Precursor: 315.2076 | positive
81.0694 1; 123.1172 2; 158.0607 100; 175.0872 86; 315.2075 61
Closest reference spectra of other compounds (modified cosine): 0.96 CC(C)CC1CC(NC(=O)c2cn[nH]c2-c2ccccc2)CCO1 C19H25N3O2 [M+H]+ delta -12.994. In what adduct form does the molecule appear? [M+H]+. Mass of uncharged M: 314.1994. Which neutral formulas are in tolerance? C19H26N2O2 (+2.8 ppm), C9H24F2N8O2 (+4.1 ppm), C16H30N2O2S (-7.9 ppm), C16H27F5 (-9.4 ppm); 19 CHNOPSFCl formulas within 10 ppm. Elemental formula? C19H26N2O2. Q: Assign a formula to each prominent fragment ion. 175.0872 C10H11N2O+; 158.0607 C10H8NO+. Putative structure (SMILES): CC(CO)(NCc1cc2ccccc2nc1O)C1CCCCC1. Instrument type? Bruker timsTOF Pro 2. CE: 20 eV. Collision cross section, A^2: 179.5.
